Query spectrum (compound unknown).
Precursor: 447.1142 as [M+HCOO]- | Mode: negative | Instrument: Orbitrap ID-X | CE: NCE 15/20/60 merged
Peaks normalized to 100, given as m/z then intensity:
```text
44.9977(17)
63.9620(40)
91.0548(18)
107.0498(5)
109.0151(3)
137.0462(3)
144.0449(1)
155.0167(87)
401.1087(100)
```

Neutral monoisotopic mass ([M+HCOO]-): 447.1142 - 44.9982 = 402.1160 Da
Formula: C19H19FN4O3S, -0.5 ppm, RDBE 12 (one of 90 candidates at 5 ppm).
With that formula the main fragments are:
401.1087 C19H18FN4O3S-, loss of formic acid from the adduct (CH2O2)
155.0167 C7H7O2S-, loss of C13H13FN4O3
91.0548 C7H7-, loss of C13H13FN4O5S
63.9620 O2S-, loss of C20H20FN4O3
Explained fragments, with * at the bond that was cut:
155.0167 *S(=O)(=O)c1ccc(C)cc1
91.0548 *c1ccc(C)cc1
Everything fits Cc1ccc(S(=O)(=O)CCC(=O)Nc2ncn(Cc3cccc(F)c3)n2)cc1, a C19H19FN4O3S molecule.
